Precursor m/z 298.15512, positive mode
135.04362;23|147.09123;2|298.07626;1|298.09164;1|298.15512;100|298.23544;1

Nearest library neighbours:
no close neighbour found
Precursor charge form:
[M+H]+
Which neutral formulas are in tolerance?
C8H21FN7O2P (0.0 ppm), C17H19N3O2 (+0.4 ppm), C10H19N9S (-1.9 ppm), C9H23N5O4S (+2.6 ppm), C11H25Cl2N5 (-2.9 ppm); 11 CHNOPSFCl formulas within 5 ppm
Provide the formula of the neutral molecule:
C17H19N3O2
Main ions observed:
135.04362 C8H7O2+
Do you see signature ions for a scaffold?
135.04362 = methylenedioxybenzyl or methoxybenzoyl
Can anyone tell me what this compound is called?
2-methoxy-N-[1-(pyridin-2-yl)pyrrolidin-3-yl]benzamide
Output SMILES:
COc1ccccc1C(=O)NC1CCN(c2ccccn2)C1
Instrument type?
Orbitrap ID-X
CE:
15% (normalized)
